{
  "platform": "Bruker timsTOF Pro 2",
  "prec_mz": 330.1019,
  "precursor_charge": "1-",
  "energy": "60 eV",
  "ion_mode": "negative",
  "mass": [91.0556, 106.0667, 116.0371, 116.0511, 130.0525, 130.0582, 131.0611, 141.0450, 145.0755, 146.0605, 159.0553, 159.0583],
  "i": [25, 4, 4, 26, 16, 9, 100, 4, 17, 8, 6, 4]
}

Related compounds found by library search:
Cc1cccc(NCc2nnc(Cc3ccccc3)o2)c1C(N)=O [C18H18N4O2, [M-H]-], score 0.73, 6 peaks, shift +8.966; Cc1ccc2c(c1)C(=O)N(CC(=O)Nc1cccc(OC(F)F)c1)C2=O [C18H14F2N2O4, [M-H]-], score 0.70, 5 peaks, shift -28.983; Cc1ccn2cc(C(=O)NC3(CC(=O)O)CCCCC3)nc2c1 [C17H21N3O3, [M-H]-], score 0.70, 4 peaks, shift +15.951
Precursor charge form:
[M-H]-
Neutral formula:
C17H18ClN3O2
Key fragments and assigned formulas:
131.0611 C8H7N2-, 116.0511 C8H6N-, 91.0556 C7H7-
Total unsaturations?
10
Proposed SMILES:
c1ccc(NCC(=O)NCc2cccc(Cl)c2)c(C(N)=O)c1C
